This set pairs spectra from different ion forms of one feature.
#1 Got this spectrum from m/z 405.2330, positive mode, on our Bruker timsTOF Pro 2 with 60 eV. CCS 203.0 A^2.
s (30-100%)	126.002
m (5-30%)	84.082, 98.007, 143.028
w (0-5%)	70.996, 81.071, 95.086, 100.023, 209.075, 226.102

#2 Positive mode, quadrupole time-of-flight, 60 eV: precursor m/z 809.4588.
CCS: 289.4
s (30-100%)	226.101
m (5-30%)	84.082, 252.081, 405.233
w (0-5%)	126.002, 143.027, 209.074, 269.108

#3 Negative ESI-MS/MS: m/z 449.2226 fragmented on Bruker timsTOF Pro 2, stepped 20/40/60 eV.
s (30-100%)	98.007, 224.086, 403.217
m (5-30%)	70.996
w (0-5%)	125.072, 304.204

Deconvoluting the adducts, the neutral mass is 404.2257 from 405.2330 as [M+H]+, 404.2258 from 809.4588 as [2M+H]+, 404.2244 from 449.2226 as [M+HCOO]-.
formula: C21H32N4O2S
fragments: from the [M+HCOO]- precursor, 403.217 C21H31N4O2S-, 224.086 C10H14N3OS-, 98.007 C4H4NS-
name: N-(decahydronaphthalen-2-yl)-4-(4-methyl-1,3-thiazole-5-amido)piperidine-1-carboxamide
smiles: Cc1ncsc1C(=O)NC1CCN(C(=O)NC2CCC3CCCCC3C2)CC1
